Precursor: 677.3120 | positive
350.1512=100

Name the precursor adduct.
[2M+Na]+
Monoisotopic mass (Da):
327.1617
Chemical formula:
C15H25N3O3S
Peak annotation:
350.1512 C15H25N3NaO3S+
Instrument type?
Bruker timsTOF Pro 2
Which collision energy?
40 eV
CCS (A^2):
271.6
